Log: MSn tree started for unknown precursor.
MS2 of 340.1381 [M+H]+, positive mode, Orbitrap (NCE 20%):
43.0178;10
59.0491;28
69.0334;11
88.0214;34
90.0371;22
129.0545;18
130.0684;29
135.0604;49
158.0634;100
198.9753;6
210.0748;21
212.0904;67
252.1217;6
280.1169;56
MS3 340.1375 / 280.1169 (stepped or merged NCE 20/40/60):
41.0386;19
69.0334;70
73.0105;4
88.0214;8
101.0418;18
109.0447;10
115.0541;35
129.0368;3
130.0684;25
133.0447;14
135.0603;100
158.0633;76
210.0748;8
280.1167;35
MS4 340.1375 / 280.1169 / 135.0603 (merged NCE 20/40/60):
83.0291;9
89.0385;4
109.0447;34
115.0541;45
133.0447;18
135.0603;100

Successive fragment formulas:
C17H23FNO3S+, minus C2H4O2 gives C15H19FNOS+, minus C6H11NOS gives C9H8F+
formula: C17H22FNO3S
smiles: CC(=O)OC(C)(C)C(=O)N1CCSC(c2ccccc2F)CC1
